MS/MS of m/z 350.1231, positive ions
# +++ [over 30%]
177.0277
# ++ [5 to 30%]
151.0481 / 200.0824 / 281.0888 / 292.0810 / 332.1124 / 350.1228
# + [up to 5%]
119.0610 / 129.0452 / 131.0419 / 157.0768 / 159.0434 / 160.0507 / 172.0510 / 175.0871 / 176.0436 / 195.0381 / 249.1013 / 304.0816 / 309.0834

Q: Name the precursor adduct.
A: [M+H]+
Q: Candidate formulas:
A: C13H15F4N5O2 (-1.0 ppm), C16H14F3N5O (+2.2 ppm), C11H25Cl2N3O5 (-3.7 ppm), C13H23N3O4S2 (+8.1 ppm), C16H19F4NOS (+10.0 ppm); 78 CHNOPSFCl formulas within 10 ppm
Q: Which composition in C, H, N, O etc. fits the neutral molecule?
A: C16H14F3N5O
Q: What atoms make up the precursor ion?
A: C16H15F3N5O+
Q: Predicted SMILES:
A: O=C(Nc1nc2ccccc2n1C1CC1)c1ccn(CC(F)(F)F)n1
Q: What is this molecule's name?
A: N-(1-cyclopropyl-1H-1,3-benzodiazol-2-yl)-1-(2,2,2-trifluoroethyl)-1H-pyrazole-3-carboxamide
Q: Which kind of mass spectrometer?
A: Bruker timsTOF Pro 2
Q: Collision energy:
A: 40 eV
Q: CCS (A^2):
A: 175.3
